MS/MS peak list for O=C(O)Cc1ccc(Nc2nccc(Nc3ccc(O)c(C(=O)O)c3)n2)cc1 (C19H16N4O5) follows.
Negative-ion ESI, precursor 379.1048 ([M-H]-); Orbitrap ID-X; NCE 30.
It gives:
strong (>30%): 291.123
medium (5-30%): 131.060 335.113 379.102
weak (<5%): 159.055 361.092
